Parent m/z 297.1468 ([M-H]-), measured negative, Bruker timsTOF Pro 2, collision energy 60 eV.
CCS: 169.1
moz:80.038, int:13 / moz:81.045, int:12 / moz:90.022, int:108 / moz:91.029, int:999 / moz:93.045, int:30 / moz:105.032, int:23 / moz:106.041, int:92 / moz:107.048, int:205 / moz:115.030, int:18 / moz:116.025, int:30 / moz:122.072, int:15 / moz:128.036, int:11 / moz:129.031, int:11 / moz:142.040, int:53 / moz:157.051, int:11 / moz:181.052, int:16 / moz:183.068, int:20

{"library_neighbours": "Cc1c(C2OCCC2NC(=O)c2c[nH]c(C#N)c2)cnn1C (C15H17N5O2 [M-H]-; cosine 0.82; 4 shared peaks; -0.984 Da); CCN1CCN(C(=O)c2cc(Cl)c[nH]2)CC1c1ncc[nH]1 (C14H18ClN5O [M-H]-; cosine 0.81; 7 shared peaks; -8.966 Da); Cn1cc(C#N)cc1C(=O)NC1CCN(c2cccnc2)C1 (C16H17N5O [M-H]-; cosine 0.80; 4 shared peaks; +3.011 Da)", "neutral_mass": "298.1542", "formula": "C15H18N6O", "fragments": "142.040 C8H4N3-; 106.041 C5H4N3-; 93.045 C5H5N2-; 91.029 C5H3N2-; 90.022 C5H2N2-", "smiles": "CCN1CCN(C(=O)c2cc(C#N)c[nH]2)CC1c1ncc[nH]1"}
